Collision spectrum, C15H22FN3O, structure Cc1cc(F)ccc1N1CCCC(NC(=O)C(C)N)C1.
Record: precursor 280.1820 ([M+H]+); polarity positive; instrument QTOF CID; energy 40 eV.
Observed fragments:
moderate | 84.0808 [C5H10N+], 112.0762 [C6H10NO+], 136.0565 [C8H7FN+], 164.0878 [C10H11FN+], 177.0959 [C11H12FN+], 190.1030 [C12H13FN+]
intense | 192.1191 [C12H15FN+]
